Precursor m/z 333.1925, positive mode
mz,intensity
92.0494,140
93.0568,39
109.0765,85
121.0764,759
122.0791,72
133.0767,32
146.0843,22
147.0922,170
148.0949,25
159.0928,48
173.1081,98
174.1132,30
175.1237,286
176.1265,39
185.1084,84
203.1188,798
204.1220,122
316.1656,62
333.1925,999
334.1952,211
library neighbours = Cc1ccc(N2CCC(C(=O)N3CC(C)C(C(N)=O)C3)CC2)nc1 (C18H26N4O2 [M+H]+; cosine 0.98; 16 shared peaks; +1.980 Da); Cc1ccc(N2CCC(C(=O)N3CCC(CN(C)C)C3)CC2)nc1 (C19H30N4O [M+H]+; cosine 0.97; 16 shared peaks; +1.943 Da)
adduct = [M+H]+
neutral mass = 332.1848
candidate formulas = C17H24N4O3 (+1.2 ppm), C13H20N10O (+9.2 ppm), C17H29FO3S (+9.3 ppm); 26 CHNOPSFCl formulas within 10 ppm
formula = C17H24N4O3
fragments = 203.1188 C12H15N2O+; 175.1237 C11H15N2+; 121.0764 C7H9N2+
name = 4-[1-(5-methylpyridin-2-yl)piperidine-4-carbonyl]morpholine-3-carboxamide
smiles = Cc1ccc(N2CCC(C(=O)N3CCOCC3C(N)=O)CC2)nc1
instrument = Bruker timsTOF Pro 2
collision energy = 20/40/60 eV combined
ccs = 171.2
